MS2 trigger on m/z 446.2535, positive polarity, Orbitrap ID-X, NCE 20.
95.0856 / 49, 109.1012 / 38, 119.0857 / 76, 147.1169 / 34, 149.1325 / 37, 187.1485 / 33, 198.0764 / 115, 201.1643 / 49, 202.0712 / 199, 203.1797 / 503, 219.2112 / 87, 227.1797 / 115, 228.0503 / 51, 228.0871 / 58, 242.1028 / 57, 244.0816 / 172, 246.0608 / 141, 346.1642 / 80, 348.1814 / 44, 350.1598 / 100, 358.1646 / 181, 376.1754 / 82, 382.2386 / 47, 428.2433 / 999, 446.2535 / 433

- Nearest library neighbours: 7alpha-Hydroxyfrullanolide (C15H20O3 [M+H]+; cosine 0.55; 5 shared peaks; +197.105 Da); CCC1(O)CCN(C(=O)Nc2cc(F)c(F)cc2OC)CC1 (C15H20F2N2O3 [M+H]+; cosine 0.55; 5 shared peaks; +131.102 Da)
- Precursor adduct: [M+H]+
- Possible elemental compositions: C25H35NO6 (-0.5 ppm), C17H39N3O8S (+1.0 ppm), C17H33FN9O2P (-3.7 ppm); 43 CHNOPSFCl formulas within 5 ppm
- Neutral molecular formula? C25H35NO6
- Major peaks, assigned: 428.2433 C25H34NO5+, 358.1646 C20H24NO5+, 244.0816 C10H14NO6+, 203.1797 C15H23+, 202.0712 C8H12NO5+
- Ring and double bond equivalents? 9
- Groups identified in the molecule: carboxylic acid; lactam; ketone; alcohol
- Tentative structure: C1=CC(C(C)=CC)C(C(O)=C2C(=O)NC(CC(C)(O)C(=O)O)C2=O)C2C(C)CC(C)CC12
